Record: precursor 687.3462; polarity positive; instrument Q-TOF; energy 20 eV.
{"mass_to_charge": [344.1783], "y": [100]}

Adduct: [2M+H]+
Formula: C19H22FN3O2
